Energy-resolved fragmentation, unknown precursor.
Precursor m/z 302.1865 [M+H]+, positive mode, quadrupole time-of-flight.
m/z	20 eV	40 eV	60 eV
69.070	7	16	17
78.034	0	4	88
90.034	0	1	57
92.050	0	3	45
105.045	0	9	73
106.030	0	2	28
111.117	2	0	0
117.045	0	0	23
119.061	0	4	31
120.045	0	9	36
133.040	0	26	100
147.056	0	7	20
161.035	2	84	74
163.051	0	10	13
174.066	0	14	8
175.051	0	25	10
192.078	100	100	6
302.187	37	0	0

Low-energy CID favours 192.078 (C9H10N3O2+), whereas high-energy CID favours 133.040 (C7H5N2O+).
FRAGMENTS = 192.078 C9H10N3O2+; 175.051 C9H7N2O2+; 174.066 C9H8N3O+; 163.051 C8H7N2O2+; 161.035 C8H5N2O2+; 147.056 C8H7N2O+; 133.040 C7H5N2O+; 119.061 C7H7N2+
FORMULA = C17H23N3O2
SMILES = Cc1cc(C(=O)NC2CCCCCCC2)c2c(C)noc2n1
